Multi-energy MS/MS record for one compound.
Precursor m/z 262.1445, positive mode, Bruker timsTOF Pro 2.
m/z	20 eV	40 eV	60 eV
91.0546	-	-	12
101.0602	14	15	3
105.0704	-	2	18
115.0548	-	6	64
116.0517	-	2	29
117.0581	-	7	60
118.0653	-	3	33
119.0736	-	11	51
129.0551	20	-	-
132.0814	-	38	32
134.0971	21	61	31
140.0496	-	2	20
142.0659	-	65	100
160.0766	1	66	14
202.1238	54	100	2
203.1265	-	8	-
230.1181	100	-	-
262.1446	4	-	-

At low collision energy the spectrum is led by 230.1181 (C14H16NO2+); at high energy, 142.0659 (C10H8N+) takes over.
1. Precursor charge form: [M+H]+
2. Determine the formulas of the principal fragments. 230.1181 C14H16NO2+; 202.1238 C13H16NO+; 160.0766 C10H10NO+; 142.0659 C10H8N+; 140.0496 C10H6N+; 134.0971 C9H12N+; 132.0814 C9H10N+; 129.0551 C6H9O3+
3. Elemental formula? C15H19NO3
4. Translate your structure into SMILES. O(C)C(=O)CCCC(=O)N1CCc2c(C)cccc21
